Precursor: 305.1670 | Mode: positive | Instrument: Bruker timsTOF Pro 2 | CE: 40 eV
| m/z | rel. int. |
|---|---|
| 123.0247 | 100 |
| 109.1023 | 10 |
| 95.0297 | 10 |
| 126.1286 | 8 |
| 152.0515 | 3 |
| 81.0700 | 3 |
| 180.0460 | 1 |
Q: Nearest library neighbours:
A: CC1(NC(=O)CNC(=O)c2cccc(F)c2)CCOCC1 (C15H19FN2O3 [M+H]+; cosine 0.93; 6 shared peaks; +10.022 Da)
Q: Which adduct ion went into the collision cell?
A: [M+H-H2O]+
Q: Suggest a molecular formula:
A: C17H23FN2O3
Q: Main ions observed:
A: 126.1286 C8H16N+, 123.0247 C7H4FO+, 109.1023 C8H13+, 95.0297 C6H4F+
Q: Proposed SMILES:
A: O=C(CNC(=O)c1ccc(F)cc1)NCC1(O)CCCCCC1
